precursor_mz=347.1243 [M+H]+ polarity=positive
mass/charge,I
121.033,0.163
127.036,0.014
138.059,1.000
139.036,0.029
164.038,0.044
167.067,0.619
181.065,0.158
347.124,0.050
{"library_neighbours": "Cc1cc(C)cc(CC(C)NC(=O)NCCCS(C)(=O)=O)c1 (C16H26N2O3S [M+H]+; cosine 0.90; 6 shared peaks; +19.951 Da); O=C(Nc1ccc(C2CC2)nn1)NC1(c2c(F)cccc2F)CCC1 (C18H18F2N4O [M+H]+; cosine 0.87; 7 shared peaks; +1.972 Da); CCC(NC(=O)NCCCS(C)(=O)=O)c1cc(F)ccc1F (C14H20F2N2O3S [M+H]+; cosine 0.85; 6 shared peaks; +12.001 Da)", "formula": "C15H20F2N2O3S", "precursor_ion": "C15H21F2N2O3S+", "smiles": "CS(=O)(=O)CCCNC(=O)NC1(c2ccc(F)cc2F)CCC1", "name": "1-[1-(2,4-difluorophenyl)cyclobutyl]-3-(3-methanesulfonylpropyl)urea", "instrument": "Bruker timsTOF Pro 2", "collision_energy": "20 eV", "ccs": "173.7"}
